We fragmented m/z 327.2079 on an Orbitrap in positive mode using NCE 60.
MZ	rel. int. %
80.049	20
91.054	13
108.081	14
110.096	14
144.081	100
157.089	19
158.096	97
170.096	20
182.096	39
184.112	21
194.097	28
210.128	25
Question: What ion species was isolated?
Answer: [M+H]+
Question: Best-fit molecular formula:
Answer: C20H26N2O2
Question: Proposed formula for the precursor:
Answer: C20H27N2O2+
Question: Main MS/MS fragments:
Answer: 210.128 C15H16N+; 194.097 C14H12N+; 182.096 C13H12N+; 158.096 C11H12N+; 144.081 C10H10N+
Question: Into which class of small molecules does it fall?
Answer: Ajmaline-sarpagine alkaloids
Question: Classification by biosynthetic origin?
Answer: Alkaloids > Tryptophan alkaloids
Question: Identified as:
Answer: (+)-Ajmaline
Question: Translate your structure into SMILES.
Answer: CCC1C2CC3C4N(C)c5ccccc5C45CC(C2C5O)N3C1O
Question: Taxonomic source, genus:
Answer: Rauvolfia
